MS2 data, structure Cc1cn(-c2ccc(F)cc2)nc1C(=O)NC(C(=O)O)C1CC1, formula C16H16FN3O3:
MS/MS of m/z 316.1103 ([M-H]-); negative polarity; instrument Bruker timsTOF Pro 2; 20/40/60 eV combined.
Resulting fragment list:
intense (30-100%)	175.0673 316.1101
moderate (5-30%)	272.1201 148.0570
